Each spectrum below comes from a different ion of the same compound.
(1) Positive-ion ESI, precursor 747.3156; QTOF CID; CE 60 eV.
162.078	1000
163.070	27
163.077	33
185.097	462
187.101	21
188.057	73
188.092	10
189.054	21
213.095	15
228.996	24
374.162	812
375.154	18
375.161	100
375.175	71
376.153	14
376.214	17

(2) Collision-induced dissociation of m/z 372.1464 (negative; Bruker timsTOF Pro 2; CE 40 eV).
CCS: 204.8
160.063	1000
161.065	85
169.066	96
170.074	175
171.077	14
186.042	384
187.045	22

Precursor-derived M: 373.1542 from 747.3156 as [2M+H]+; 373.1537 from 372.1464 as [M-H]-.
- Determine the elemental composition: C21H19N5O2
- What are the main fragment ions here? from the [2M+H]+ precursor, 374.162 C21H20N5O2+; 188.057 C8H6N5O+; 185.097 C13H13O+; 162.078 C7H8N5+
- Canonical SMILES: COc1ccc2cc(C(C)C(=O)Nc3nnc(-c4ccccn4)[nH]3)ccc2c1
